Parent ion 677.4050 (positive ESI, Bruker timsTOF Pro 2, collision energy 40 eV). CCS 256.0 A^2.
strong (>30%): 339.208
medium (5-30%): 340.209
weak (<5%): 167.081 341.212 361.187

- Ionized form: [2M+H]+
- Formula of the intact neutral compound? C21H26N2O2
- Note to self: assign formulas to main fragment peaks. 339.208 C21H27N2O2+
- Structure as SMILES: CC1(C)CCc2ccccc2C(NC(=O)CCc2ccc(=O)[nH]c2)C1
- What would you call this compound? N-{7,7-dimethyl-6,7,8,9-tetrahydro-5H-benzo[7]annulen-5-yl}-3-(6-oxo-1,6-dihydropyridin-3-yl)propanamide
